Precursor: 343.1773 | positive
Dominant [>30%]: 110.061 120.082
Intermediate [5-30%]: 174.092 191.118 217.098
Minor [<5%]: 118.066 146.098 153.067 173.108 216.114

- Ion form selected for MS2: [M+H]+
- What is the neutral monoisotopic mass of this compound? 342.1692
- Formula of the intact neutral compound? C18H22N4O3
- Identify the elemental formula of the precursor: C18H23N4O3+
- Annotated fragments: 217.098 C12H13N2O2+; 191.118 C11H15N2O+; 174.092 C11H12NO+; 120.082 C8H10N+; 110.061 C6H8NO+
- 2D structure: Cc1nc(CNC(=O)NC2CC(C)N(c3ccccc3)C2=O)oc1C
- Identify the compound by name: 1-[(4,5-dimethyl-1,3-oxazol-2-yl)methyl]-3-(5-methyl-2-oxo-1-phenylpyrrolidin-3-yl)urea
- Instrument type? Bruker timsTOF Pro 2
- Which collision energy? 40 eV
- Collision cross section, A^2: 177.6
